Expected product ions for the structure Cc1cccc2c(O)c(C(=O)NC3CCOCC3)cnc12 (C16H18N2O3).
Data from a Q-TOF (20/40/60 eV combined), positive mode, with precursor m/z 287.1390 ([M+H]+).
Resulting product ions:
mz, relative abundance, label
77.0391, 0.03, C6H5+
103.0548, 0.08, 
130.0661, 0.20, C9H8N+
142.0662, 0.04, C10H8N+
158.0611, 0.12, C10H8NO+
185.0724, 0.16, C11H9N2O+
186.0564, 1.00, C11H8NO2+
287.1399, 0.25, C16H19N2O3+
